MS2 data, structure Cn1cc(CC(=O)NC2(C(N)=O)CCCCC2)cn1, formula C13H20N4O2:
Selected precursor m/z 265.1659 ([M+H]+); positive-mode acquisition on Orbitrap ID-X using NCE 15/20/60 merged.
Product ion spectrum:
248.1396|249
220.1445|952
98.0963|999
95.0601|413
81.0696|73
56.0492|50
